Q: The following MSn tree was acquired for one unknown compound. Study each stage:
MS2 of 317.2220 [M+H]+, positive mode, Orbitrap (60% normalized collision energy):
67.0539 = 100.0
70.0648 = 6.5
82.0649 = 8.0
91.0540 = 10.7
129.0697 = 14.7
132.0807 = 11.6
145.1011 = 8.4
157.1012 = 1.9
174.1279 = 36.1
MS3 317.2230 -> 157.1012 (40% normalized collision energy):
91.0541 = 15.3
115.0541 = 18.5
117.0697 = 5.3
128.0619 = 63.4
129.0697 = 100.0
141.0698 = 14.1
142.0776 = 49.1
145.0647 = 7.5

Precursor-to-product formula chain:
C19H29N2O2+ -(C7H16N2O2)-> C12H13+
formula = C19H28N2O2
smiles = COC1CCCC1C(=O)N1CCC(CN)(c2ccccc2)CC1
